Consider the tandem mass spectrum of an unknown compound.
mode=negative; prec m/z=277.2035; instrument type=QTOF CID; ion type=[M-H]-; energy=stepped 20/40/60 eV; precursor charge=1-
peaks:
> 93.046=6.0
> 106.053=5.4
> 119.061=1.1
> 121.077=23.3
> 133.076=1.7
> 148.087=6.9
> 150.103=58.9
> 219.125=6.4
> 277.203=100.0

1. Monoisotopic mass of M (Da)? 278.2107
2. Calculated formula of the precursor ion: C15H25N4O-
3. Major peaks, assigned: 219.125 C11H15N4O-; 150.103 C8H12N3-; 148.087 C8H10N3-; 121.077 C7H9N2-; 93.046 C5H5N2-
4. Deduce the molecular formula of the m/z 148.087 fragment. C8H10N3-
5. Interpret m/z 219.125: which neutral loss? C4H10
6. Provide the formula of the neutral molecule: C15H26N4O
7. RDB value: 5
8. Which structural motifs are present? amide; tertiary amine; piperidine; imidazole
9. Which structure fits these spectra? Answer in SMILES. C(=O)(C(C(C)C)N(C)C)N1CCC(c2c[nH]cn2)CC1
